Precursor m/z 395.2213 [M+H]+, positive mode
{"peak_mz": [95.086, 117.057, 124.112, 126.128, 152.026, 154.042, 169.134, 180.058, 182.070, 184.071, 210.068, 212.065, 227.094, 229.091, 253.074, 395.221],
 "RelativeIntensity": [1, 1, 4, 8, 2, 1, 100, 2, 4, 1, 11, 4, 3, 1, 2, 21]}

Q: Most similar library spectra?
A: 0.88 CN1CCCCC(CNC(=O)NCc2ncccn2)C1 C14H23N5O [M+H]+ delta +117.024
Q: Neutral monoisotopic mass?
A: 394.2136
Q: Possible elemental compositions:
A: C20H31ClN4O2 (+1.2 ppm), C18H30N6O2S (-2.7 ppm), C12H29F3N6O5 (-2.9 ppm), C23H35FS2 (-6.1 ppm), C13H27F5N6O2 (+6.2 ppm); 65 CHNOPSFCl formulas within 10 ppm
Q: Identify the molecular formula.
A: C20H31ClN4O2
Q: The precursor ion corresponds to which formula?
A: C20H32ClN4O2+
Q: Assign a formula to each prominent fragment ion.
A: 227.094 C11H16ClN2O+; 210.068 C11H13ClNO+; 169.134 C9H17N2O+; 126.128 C8H16N+; 124.112 C8H14N+
Q: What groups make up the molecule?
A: tertiary amine; aniline nitrogen; urea; benzene ring; morpholine; aryl chloride
Q: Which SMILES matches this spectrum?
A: CN1CCCCC(CNC(=O)NCc2cc(Cl)ccc2N2CCOCC2)C1
Q: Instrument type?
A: Bruker timsTOF Pro 2
Q: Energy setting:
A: stepped 20/40/60 eV
Q: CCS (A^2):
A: 192.3
